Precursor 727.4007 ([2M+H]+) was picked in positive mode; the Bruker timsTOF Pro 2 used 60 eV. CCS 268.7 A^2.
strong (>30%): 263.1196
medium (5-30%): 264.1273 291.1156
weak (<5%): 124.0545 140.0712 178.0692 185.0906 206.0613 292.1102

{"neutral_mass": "363.1958", "formula": "C19H26FN3O3", "smiles": "CCN(CC(=O)NC(C)(C)C)C(=O)C1CC(=O)N(c2ccccc2F)C1", "name": "N-tert-butyl-2-{N-ethyl-1-[1-(2-fluorophenyl)-5-oxopyrrolidin-3-yl]formamido}acetamide"}
